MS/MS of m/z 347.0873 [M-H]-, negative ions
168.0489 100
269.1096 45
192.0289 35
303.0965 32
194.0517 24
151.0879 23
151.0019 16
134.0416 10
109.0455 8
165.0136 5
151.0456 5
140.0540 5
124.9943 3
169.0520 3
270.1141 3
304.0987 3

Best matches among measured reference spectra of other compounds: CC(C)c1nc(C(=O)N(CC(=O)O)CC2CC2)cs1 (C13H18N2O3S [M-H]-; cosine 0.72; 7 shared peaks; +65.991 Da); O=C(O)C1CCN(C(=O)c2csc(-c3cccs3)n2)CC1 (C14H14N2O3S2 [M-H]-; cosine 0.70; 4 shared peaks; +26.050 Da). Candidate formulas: C17H17FN2O3S (+0.5 ppm), C15H16F4N2OS (+7.6 ppm), C13H23ClF2O4S (-8.0 ppm), C9H14ClFN10O2 (-8.0 ppm); 107 CHNOPSFCl formulas within 10 ppm. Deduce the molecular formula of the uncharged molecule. C17H17FN2O3S. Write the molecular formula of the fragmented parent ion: C17H16FN2O3S-. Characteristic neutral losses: CO2 (carbon dioxide) to 303.0965. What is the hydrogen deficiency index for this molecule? 10. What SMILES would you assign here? C1CCCN(C(=O)c2cnc(Cc3ccc(F)cc3)s2)C1C(=O)O. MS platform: Bruker timsTOF Pro 2. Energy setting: 40 eV. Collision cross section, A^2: 187.2.
